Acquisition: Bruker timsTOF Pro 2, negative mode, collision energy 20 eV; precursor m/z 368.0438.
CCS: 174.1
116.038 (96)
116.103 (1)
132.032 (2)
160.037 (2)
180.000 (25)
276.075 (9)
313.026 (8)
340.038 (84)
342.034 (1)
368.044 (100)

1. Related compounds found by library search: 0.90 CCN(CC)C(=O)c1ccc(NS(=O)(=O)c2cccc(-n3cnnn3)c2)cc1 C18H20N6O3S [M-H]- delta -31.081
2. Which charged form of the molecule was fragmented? [M-H]-
3. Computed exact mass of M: 369.0507
4. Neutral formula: C14H10F3N5O2S
5. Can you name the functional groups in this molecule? aniline nitrogen; sulfonamide; benzene ring; trifluoromethyl
6. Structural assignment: O=S(=O)(Nc1cccc(C(F)(F)F)c1)c1cccc(-n2cnnn2)c1
